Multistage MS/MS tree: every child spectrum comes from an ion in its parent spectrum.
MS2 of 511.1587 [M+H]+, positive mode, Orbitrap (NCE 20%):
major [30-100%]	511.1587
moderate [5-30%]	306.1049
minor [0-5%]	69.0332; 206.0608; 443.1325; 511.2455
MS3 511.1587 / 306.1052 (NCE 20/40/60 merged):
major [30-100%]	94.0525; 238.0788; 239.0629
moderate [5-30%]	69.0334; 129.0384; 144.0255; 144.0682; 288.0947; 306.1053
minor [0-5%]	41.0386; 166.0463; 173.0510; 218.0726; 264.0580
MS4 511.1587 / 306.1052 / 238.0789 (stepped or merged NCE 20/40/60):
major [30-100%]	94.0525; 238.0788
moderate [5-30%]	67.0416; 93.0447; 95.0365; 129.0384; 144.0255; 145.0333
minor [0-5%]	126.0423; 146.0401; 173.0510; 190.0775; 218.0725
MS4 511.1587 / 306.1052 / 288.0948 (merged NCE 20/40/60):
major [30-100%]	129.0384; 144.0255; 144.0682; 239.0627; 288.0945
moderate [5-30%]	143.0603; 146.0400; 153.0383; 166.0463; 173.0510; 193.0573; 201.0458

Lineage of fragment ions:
C26H22F3N4O4+, minus C11H8FNO2 gives C15H14F2N3O2+, minus C4H4O gives C11H10F2N3O+
C26H22F3N4O4+, minus C11H8FNO2 gives C15H14F2N3O2+, minus H2O gives C15H12F2N3O+
Question: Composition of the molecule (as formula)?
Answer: C26H21F3N4O4
Question: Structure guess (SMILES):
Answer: O=C(Nc1cc(Oc2cc(F)c(NC(=O)C3(C(=O)Nc4ccc(F)cc4)CC3)cc2F)ccn1)C1CC1
Question: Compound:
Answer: Altiratinib
